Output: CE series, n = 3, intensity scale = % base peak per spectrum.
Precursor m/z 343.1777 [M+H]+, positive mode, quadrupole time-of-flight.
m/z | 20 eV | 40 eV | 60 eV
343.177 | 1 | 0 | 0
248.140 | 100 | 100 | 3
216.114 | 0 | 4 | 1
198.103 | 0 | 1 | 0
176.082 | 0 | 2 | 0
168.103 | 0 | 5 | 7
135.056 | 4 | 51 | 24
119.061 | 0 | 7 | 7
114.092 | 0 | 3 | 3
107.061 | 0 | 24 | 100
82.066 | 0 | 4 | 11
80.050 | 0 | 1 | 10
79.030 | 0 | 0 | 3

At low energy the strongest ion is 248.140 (C13H18N3O2+), but at high energy 107.061 (C6H7N2+) outgrows it.
Question: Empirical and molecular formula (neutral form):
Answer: C18H22N4O3
Question: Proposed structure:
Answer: COC1CC(COc2cccnc2)N(C(=O)CCc2ccncn2)C1
